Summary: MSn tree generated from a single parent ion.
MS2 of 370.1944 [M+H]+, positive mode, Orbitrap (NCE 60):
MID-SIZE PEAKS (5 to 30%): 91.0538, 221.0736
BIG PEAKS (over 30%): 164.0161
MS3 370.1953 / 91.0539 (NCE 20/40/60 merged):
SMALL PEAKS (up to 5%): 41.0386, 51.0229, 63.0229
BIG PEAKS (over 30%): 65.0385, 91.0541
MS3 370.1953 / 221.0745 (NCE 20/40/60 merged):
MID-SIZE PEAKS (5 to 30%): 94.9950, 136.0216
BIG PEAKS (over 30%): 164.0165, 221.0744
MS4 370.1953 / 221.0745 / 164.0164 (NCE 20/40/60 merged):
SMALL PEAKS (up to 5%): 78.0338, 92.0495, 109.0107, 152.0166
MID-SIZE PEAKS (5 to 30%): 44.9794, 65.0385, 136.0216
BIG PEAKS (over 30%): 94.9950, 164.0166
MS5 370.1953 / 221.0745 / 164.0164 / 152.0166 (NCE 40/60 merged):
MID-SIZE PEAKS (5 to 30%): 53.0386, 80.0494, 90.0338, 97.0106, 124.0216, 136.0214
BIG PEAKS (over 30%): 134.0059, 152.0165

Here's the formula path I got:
C21H28N3OS+, minus C14H21N3OS gives C7H7+
C21H28N3OS+, minus C10H15N gives C11H13N2OS+, minus C3H7N gives C8H6NOS+, minus C gives C7H6NOS+
Suggest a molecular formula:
C21H27N3OS
Translate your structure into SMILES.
CC(C)N(CCCNC(=O)c1cc2sccc2n1C)Cc1ccccc1
